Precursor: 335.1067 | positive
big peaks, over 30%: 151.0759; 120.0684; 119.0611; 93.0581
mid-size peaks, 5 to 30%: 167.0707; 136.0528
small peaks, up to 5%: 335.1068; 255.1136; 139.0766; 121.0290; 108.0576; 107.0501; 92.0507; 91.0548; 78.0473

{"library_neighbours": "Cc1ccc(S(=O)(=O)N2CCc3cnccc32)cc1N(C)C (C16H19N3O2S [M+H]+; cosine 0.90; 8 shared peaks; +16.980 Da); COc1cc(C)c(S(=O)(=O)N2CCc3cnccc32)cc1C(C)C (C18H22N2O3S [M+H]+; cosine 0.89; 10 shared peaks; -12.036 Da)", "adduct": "[M+H]+", "formula": "C16H18N2O4S", "fragments": "151.0759 C9H11O2+, 136.0528 C8H8O2+, 120.0684 C7H8N2+, 119.0611 C7H7N2+, 93.0581 C6H7N+", "groups": "methoxy; sulfonamide; benzene ring; pyridine", "smiles": "N1(S(=O)(=O)c2cc(OC)c(OC)cc2C)CCc2cnccc21", "instrument": "Bruker timsTOF Pro 2", "collision_energy": "40 eV", "ccs": "179.4"}
